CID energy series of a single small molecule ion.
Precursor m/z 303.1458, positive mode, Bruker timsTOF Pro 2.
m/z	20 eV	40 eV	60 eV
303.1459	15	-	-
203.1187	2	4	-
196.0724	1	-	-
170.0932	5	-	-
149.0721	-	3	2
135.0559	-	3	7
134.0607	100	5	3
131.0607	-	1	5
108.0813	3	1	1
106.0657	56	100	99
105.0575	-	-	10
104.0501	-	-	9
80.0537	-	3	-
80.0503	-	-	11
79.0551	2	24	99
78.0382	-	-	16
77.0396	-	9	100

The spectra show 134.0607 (C8H8NO+) as the strongest signal at low energy, with 77.0396 (C6H5+) taking its place at high energy.
Question: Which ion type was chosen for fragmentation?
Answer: [M+H]+
Question: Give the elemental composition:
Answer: C15H18N4O3
Question: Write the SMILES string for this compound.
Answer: O=C(NC1COCC1Oc1cn[nH]c1)c1[nH]ccc1C1CC1
